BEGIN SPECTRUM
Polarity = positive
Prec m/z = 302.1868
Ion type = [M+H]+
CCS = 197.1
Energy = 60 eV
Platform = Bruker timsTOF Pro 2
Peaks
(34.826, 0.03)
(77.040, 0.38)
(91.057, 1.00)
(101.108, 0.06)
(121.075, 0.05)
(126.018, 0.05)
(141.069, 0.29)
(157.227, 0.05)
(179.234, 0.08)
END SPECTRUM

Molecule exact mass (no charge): 301.1790
Formula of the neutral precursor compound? C17H23N3O2
Determine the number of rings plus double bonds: 8
Which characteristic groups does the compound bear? alcohol; secondary amine; benzene ring; pyrazole
Please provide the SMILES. Cc1c(C2OCCC2NCc2ccc(CO)cc2)cnn1C
